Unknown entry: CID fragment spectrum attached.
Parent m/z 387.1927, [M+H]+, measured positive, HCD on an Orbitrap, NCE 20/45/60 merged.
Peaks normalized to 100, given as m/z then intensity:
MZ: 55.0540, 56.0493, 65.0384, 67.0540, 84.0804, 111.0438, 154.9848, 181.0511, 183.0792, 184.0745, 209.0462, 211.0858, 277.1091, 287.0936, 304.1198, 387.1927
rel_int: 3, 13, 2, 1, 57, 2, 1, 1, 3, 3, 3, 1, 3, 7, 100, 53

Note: [M+H]+ assumed; M = 387.1927 - 1.0073 = 386.1854 Da.
44 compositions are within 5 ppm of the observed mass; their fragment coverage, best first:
C22H22N6O -0.2 ppm, 70%
C14H24ClFN10 -1.0 ppm, 70%
C16H27ClF4N4 -1.6 ppm, 70%
C18H27FN2O6 +0.3 ppm, 69%
Candidate C22H22N6O preferred (-0.2 ppm, RDBE 15); candidates such as C14H24ClFN10 achieve the same coverage only with more heteroatom kinds.
Interpretation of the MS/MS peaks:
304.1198 C17H14N5O+, loss of C5H9N
287.0936 C17H11N4O+, loss of C5H12N2
209.0462 C11H5N4O+, loss of C11H18N2
84.0804 C5H10N+, loss of C17H13N5O; tetrahydropyridinium (piperidine type)
56.0493 C3H6N+, loss of C19H17N5O
Which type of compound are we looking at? Benzene and substituted derivatives / Diphenylethers
Top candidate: Btk inhibitor 1, C22H22N6O, SMILES N1CCCC(n2nc(-c3ccc(Oc4ccccc4)cc3)c3c(N)ncnc32)C1
